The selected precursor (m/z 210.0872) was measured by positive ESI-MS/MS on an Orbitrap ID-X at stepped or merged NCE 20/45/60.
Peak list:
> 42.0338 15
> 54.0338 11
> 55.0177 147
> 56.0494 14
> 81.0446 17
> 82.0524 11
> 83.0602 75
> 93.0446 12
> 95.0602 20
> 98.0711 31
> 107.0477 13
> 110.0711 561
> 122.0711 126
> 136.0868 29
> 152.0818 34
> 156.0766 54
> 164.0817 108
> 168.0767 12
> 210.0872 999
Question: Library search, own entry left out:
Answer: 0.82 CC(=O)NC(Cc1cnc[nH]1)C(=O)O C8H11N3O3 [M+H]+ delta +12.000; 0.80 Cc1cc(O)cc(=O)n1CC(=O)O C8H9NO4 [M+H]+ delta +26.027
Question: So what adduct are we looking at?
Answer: [M+H]+
Question: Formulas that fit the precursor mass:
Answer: C7H13F2N3S (+0.5 ppm), C9H11N3O3 (-0.6 ppm)
Question: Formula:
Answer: C9H11N3O3
Question: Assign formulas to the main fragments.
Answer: 164.0817 C8H10N3O+; 122.0711 C6H8N3+; 110.0711 C5H8N3+; 83.0602 C4H7N2+; 55.0177 C3H3O+
Question: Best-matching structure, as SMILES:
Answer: C1Cn2nc(C)cc2N(CC(=O)O)C1=O
Question: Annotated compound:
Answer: 2-{2-methyl-5-oxo-4H,5H,6H,7H-pyrazolo[1,5-a]pyrimidin-4-yl}acetic acid
